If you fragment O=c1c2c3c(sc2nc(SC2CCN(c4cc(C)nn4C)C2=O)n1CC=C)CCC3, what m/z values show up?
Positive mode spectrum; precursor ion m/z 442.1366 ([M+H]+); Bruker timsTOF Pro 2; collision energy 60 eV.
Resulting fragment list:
>30% | 124.088
5-30% | 138.067 / 150.103 / 178.098 / 210.070 / 229.044 / 249.016 / 277.011
<5% | 95.061 / 148.088 / 164.119 / 165.025 / 190.028 / 191.029 / 193.043 / 207.990
CCS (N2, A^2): 204.8
